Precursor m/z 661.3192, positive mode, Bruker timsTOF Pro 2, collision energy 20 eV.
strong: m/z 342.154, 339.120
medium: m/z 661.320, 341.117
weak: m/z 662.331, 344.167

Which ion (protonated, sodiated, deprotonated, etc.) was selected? [2M+Na]+. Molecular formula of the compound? C15H21N5O3.
